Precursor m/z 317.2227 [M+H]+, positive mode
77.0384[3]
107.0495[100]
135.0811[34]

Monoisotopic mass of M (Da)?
316.2151
Candidate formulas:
C19H28N2O2 (+1.1 ppm), C9H26F2N8O2 (+2.4 ppm), C18H33ClO2 (-4.7 ppm), C15H24N8 (+9.6 ppm); 12 CHNOPSFCl formulas within 10 ppm
Which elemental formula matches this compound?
C19H28N2O2
Parent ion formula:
C19H29N2O2+
Fragment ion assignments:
135.0811 C9H11O+, 107.0495 C7H7O+
Diagnostic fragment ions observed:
107.0495 = hydroxybenzyl, 77.0384 = phenyl
Substructures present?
amide, secondary amine, benzene ring, piperidine
Can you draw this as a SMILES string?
CCOc1ccc(CNC2CCN(C(=O)C3CC3)CC2C)cc1
Which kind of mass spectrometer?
Bruker timsTOF Pro 2
CE:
40 eV
CCS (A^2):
180.1
